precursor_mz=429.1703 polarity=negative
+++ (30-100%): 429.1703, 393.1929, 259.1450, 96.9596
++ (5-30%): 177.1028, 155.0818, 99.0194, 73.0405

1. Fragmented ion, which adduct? [M+Cl]-
2. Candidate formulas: C22H26N4O3 (+1.0 ppm), C17H29F3N4OS (-1.3 ppm), C12H27FN10O2S (-3.6 ppm), C13H31N8O2PS (-4.9 ppm); 39 CHNOPSFCl formulas within 5 ppm
3. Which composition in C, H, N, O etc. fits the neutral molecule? C22H26N4O3
4. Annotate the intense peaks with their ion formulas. 393.1929 C22H25N4O3-, 259.1450 C15H19N2O2-, 155.0818 C7H11N2O2-
5. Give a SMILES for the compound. O=C(CNC(=O)C1CCCN(C(=O)c2ccncc2)C1)NCCc1ccccc1
6. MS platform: Orbitrap ID-X
7. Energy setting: NCE 20/30/60 merged
